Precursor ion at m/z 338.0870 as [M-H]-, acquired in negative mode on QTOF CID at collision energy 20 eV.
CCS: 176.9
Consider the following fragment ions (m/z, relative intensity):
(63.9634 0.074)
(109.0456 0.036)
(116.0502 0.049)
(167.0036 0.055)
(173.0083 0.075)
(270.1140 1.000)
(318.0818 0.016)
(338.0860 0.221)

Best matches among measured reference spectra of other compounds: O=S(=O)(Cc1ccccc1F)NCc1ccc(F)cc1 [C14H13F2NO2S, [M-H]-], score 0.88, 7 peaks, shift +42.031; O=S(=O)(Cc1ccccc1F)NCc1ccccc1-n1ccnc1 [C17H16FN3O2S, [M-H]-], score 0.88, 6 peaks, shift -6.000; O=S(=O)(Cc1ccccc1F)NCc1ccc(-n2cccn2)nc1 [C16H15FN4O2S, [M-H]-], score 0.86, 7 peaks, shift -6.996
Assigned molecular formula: C16H18FNO4S
Annotated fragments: 173.0083 C7H6FO2S-, 167.0036 C7H5NO2S-, 116.0502 C8H6N-, 109.0456 C7H6F-, 63.9634 O2S-
Proposed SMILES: COc1ccc(OC)c(CNS(=O)(=O)Cc2ccccc2F)c1
